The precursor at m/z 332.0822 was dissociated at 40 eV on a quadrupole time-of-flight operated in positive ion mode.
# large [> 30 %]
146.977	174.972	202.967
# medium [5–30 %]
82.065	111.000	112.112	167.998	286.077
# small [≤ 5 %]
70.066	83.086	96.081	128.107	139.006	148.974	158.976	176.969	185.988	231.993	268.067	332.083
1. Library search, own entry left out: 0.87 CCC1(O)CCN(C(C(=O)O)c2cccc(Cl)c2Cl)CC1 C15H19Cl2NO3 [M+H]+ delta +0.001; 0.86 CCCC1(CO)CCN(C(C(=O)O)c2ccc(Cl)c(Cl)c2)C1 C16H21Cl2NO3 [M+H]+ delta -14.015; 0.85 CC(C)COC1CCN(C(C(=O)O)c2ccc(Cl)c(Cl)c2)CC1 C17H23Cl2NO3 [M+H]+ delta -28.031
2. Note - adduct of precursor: [M+H]+
3. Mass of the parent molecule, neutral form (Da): 331.0742
4. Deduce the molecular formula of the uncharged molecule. C15H19Cl2NO3
5. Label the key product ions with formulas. 202.967 C8H5Cl2O2+, 174.972 C7H5Cl2O+, 146.977 C6H5Cl2+, 112.112 C7H14N+, 111.000 C6H4Cl+
6. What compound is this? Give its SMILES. CCC1(O)CCN(C(C(=O)O)c2ccc(Cl)c(Cl)c2)CC1
